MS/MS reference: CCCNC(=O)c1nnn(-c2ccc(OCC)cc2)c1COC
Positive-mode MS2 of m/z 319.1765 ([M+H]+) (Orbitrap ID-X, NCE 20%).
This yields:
Big peaks, over 30%: m/z 174.091,202.086,287.151 [C15H19N4O2+]
Mid-size peaks, 5 to 30%: m/z 191.094,200.071,206.118,232.097,259.144,319.177 [C16H23N4O3+]
